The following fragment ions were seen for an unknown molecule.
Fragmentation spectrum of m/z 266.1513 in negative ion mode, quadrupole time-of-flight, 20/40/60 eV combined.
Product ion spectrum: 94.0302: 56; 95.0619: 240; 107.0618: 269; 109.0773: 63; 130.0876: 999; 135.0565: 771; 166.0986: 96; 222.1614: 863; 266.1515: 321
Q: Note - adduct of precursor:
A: [M-H]-
Q: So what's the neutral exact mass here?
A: 267.1583
Q: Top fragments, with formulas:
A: 222.1614 C12H20N3O-, 135.0565 C7H7N2O-, 130.0876 C6H12NO2-
Q: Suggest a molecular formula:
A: C13H21N3O3
Q: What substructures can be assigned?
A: carboxylic acid; amide; pyrazole
Q: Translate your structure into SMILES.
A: Cc1cc(C)n(CC(=O)N(CC(=O)O)CC(C)C)n1
